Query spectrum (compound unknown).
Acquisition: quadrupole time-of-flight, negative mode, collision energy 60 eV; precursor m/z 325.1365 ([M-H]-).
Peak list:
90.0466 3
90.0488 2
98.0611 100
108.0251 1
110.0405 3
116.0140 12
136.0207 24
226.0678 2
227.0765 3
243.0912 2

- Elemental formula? C19H19FN2O2
- 2D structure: CC1CC1C(=O)NCc1ccc(C(=O)Nc2ccc(F)cc2)cc1
